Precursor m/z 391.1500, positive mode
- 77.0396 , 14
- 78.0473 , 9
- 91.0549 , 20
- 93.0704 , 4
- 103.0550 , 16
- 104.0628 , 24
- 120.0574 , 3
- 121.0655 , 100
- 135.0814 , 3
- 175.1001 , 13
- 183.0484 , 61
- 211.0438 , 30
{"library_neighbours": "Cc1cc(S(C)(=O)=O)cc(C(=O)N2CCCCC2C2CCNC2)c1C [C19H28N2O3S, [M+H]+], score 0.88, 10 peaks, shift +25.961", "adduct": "[M+H]+", "formula": "C20H23FN2O3S", "fragments": "211.0438 C10H11O3S+", "smiles": "Cc1cc(S(C)(=O)=O)cc(C(=O)N2CCNCC2c2cccc(F)c2)c1C", "instrument": "Bruker timsTOF Pro 2", "collision_energy": "60 eV"}
